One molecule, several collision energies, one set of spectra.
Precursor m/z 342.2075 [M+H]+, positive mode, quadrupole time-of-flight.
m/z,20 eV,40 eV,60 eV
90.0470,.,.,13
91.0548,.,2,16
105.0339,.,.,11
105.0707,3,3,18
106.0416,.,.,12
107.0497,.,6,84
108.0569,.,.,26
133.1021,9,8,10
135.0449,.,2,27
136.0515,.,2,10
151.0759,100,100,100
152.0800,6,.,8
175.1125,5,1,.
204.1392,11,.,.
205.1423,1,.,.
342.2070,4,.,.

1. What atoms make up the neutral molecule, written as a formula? C21H27NO3
2. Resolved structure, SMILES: COc1ccc(CNC(=O)CC(C)(C)c2ccc(C)cc2)cc1OC
